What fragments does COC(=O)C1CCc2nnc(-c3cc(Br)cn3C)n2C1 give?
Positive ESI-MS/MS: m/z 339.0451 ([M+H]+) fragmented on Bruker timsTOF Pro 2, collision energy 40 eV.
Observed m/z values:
174.0898:2 199.0980:12 200.1035:8 201.1141:100 227.0937:8 228.1010:10 259.1202:41 279.0253:2 307.0203:2 339.0462:36
